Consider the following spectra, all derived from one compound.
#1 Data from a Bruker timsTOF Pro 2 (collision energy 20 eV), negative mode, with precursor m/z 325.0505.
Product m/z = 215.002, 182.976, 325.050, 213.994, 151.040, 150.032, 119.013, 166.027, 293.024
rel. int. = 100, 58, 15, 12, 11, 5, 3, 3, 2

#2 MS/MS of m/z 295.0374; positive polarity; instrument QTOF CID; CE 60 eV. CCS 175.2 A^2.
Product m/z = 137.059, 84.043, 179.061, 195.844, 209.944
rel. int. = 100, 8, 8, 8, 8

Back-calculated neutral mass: 326.0578 from 325.0505 as [M-H]-, 326.0563 from 295.0374 as [M+H-CH3OH]+.
Q: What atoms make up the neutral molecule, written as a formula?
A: C13H14N2O6S
Q: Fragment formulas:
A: from the [M-H]- precursor, 215.002 C8H7O5S-; 213.994 C8H6O5S-; 182.976 C7H3O4S-; 151.040 C8H7O3-; 150.032 C8H6O3-
Q: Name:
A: methyl 5-[(3,5-dimethyl-1,2-oxazol-4-yl)sulfamoyl]-2-hydroxybenzoate
Q: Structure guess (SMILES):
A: c1c(S(=O)(=O)Nc2c(C)noc2C)ccc(O)c1C(=O)OC
